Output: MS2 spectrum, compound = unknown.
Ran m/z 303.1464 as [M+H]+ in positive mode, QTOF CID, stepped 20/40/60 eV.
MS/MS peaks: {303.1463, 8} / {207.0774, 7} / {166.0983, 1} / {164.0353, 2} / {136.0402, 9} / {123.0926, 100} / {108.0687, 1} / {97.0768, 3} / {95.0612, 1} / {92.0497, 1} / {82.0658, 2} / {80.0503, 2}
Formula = C15H18N4O3
Smiles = COC(=O)c1ccc(C(=O)NC(C)c2cnn(C)c2C)nc1
